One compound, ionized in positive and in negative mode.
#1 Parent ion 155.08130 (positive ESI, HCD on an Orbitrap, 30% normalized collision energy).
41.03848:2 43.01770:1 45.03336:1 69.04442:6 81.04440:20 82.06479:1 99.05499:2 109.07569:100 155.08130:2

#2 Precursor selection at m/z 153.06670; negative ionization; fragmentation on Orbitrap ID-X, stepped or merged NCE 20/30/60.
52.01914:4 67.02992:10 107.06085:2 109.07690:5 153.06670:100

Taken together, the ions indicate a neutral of 154.0740 from 155.08130 as [M+H]+; 154.0740 from 153.06670 as [M-H]-.
{"formula": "C7H10N2O2", "fragments": "from the [M+H]+ precursor, 109.07569 C6H9N2+; 81.04440 C4H5N2+; 69.04442 C3H5N2+", "name": "2-(1H-pyrazol-1-yl)butanoic acid", "smiles": "O=C(O)C(CC)n1cccn1"}
